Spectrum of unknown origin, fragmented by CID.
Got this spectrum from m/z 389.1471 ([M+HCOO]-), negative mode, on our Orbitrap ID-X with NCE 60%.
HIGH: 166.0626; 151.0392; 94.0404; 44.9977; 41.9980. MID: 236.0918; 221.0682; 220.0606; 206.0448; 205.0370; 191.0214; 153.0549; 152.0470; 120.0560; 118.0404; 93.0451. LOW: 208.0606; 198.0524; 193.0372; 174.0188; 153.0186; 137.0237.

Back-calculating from [M+HCOO]-, 389.1471 - 44.9982 yields a neutral mass of 344.1489 Da.
Note: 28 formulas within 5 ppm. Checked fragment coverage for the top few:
C10H20N10O2S -0.7 ppm, 98%
C17H20N4O4 +1.3 ppm, 98%
C11H21N8O3P +4.3 ppm, 98%
C15H25FN4S2 -4.6 ppm, 98%
Fragment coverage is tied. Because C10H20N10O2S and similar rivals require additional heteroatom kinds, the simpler C17H20N4O4 is chosen (+1.3 ppm; RDBE 10).
Observed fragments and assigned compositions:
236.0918 C12H14NO4-, loss of C6H7N3O2
220.0606 C11H10NO4-, loss of C7H11N3O2
208.0606 C10H10NO4-, loss of C8H11N3O2
118.0404 C6H4N3-, loss of C12H17NO6
94.0404 C4H4N3-, loss of C14H17NO6
93.0451 C5H5N2-, loss of C13H16N2O6
41.9980 CNO-, loss of C17H21N3O5; cyanate
Pieces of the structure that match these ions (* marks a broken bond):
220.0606 *C(*)NC(=O)c1cc(OC)c(OC)c(OC)c1
208.0606 *NC(=O)c1cc(OC)c(OC)c(OC)c1
118.0404 *CN(C*)c1cnccn1
94.0404 *N(*)c1cnccn1
The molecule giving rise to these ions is COc1cc(C(=O)NC2CN(c3cnccn3)C2)cc(OC)c1OC (C17H20N4O4).
